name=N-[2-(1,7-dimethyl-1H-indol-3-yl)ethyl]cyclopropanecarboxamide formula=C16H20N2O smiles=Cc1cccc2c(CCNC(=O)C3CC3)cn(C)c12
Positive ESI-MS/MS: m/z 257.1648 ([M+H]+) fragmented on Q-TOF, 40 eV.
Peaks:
#1 91.0543/3
#2 105.0696/2
#3 116.0621/2
#4 129.0707/3 (C10H9+)
#5 130.0653/3 (C9H8N+)
#6 131.0731/4 (C9H9N+)
#7 131.0863/7
#8 144.0811/2 (C10H10N+)
#9 145.0893/3 (C10H11N+)
#10 156.0815/14 (C11H10N+)
#11 157.0892/100 (C11H11N+)
#12 171.1048/3 (C12H13N+)
#13 172.1129/99 (C12H14N+)
CCS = 156.1
